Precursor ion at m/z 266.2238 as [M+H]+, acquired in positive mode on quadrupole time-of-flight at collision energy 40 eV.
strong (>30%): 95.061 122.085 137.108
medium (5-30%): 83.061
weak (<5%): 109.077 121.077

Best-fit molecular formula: C15H27N3O
Any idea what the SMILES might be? CC(C)(C)c1n[nH]cc1CNC1CCC(CO)CC1
